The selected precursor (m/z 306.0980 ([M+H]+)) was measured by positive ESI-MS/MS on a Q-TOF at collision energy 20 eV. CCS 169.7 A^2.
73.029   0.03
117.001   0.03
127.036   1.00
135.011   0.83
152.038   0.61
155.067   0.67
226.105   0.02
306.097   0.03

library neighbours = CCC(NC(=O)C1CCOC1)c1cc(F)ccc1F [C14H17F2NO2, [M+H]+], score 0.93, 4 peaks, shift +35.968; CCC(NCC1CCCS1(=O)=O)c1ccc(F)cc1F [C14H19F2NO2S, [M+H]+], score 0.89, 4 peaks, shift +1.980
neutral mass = 305.0897
formula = C13H17F2NO3S
groups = amide; sulfone; benzene ring; aryl fluoride
smiles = C(CC(=O)NC(CC)c1cc(F)ccc1F)S(C)(=O)=O
name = N-[1-(2,5-difluorophenyl)propyl]-3-methanesulfonylpropanamide
